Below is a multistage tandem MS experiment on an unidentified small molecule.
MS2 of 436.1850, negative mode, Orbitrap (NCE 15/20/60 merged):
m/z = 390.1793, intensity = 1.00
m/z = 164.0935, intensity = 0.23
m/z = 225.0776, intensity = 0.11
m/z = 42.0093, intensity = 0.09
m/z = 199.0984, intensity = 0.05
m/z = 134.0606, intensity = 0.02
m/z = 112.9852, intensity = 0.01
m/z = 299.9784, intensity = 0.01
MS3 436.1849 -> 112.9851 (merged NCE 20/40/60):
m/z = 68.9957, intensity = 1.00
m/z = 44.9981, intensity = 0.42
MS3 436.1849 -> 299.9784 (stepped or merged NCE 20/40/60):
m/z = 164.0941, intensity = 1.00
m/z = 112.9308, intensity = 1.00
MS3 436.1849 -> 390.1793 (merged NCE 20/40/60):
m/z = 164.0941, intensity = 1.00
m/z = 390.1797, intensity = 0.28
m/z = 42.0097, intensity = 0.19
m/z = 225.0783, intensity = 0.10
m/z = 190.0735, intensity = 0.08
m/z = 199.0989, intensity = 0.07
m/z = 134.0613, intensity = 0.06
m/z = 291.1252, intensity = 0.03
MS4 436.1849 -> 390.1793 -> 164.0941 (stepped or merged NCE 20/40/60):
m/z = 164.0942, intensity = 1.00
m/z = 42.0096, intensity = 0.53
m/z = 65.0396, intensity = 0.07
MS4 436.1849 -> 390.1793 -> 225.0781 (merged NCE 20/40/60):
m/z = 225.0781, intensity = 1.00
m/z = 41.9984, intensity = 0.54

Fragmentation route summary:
C20H22N9O3- -(CH2O2)-> C19H20N9O- -(C12H10N4O)-> C7H10N5-
C20H22N9O3- -(CH2O2)-> C19H20N9O- -(C7H11N5)-> C12H9N4O-
Adduct: [M+HCOO]-
Formula: C19H21N9O
Smiles: CN1C(C)=C(C(=O)Nc2cccc(-c3n[nH]c(C4CC4)n3)c2)C(C)n2nnnc21
